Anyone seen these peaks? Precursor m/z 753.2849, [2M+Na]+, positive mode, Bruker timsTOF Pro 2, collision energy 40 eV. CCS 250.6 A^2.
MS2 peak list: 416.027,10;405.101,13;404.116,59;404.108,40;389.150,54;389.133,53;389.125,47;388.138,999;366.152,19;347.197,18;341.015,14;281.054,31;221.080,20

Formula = C19H19N5O3
